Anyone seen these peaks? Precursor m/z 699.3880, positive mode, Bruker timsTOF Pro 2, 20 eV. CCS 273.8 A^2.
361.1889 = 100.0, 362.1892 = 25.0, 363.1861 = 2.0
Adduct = [2M+Na]+
Neutral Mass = 338.1994
Formula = C21H26N2O2
Precursor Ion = C42H52N4NaO4+
Fragments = 361.1889 C21H26N2NaO2+
